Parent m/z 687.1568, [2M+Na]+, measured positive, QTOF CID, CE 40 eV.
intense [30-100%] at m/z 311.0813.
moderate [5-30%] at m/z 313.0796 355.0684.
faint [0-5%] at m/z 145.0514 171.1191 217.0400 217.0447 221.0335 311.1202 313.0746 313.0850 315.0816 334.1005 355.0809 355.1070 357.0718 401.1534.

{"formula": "C16H16N2O4S", "smiles": "CCOc1ccc2nc(NC(=O)C3(C(=O)O)CC=CC3)sc2c1"}
